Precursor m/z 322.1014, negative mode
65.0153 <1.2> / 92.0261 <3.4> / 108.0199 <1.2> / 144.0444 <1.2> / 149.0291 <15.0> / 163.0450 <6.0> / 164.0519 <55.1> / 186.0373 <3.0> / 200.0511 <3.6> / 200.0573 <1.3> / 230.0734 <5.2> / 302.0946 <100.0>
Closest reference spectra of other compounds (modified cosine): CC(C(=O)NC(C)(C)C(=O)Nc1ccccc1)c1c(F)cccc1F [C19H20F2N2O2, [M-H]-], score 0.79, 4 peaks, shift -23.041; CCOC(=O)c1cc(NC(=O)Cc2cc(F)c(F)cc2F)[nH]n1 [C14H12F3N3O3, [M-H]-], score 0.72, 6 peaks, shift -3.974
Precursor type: [M-H]-
Candidate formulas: C15H15F2N3O3 (+1.6 ppm), C12H22ClN3O3S (+5.1 ppm), C11H22N3O4PS (+5.6 ppm), C8H18FN9S2 (-7.4 ppm), C13H14F5N3O (+9.2 ppm); 56 CHNOPSFCl formulas within 10 ppm
Molecular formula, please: C15H15F2N3O3
Assign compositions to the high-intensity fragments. 302.0946 C15H13FN3O3-; 230.0734 C12H9FN3O-; 164.0519 C9H7FNO-
Give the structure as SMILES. CCOC(=O)c1cc(NC(=O)C(C)c2c(F)cccc2F)[nH]n1
Compound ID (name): ethyl 5-[2-(2,6-difluorophenyl)propanamido]-1H-pyrazole-3-carboxylate
Which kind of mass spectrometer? Bruker timsTOF Pro 2
Collision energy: stepped 20/40/60 eV
Collision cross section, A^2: 186.7
